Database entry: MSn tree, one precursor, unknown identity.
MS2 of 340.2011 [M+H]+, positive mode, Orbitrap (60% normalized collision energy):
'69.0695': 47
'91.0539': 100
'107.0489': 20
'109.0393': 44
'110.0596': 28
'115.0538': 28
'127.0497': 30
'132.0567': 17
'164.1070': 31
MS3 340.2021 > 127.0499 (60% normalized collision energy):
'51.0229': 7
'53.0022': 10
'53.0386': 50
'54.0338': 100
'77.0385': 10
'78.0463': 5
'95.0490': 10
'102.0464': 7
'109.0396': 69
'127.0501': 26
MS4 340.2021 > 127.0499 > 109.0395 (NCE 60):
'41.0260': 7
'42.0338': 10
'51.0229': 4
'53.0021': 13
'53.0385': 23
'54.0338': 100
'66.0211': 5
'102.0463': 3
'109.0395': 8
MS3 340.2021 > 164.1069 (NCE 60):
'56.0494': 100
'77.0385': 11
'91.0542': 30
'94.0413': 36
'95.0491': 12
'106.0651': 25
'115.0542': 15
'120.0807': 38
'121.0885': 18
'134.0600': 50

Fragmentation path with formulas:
C20H26N3O2+ -(C10H12N2O)-> C10H14NO+
{"formula": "C20H25N3O2", "smiles": "COc1ccc(C2(NC(=O)c3cc(C)n(C(C)C4CC4)n3)CC2)cc1"}
